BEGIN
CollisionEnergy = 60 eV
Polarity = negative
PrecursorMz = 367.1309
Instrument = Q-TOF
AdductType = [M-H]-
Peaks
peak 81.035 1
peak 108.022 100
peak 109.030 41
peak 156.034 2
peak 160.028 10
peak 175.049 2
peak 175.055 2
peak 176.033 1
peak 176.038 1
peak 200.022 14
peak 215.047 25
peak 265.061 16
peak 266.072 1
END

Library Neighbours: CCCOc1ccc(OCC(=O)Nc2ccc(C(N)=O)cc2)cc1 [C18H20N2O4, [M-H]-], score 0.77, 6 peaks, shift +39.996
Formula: C20H20N2O5
Smiles: CCCOc1ccccc1OCC(=O)Nc1ccc2c(c1)C(=O)N(C)C2=O
